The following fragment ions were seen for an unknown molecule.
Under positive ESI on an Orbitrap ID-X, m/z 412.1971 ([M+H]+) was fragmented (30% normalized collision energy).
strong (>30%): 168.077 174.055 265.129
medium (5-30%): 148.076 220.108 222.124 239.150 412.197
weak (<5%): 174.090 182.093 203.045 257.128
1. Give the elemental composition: C21H25N5O4
2. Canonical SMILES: COc1ccc2cc(C(=O)NC3CCN(c4cn(C)c(=O)n(C)c4=O)CC3)[nH]c2c1
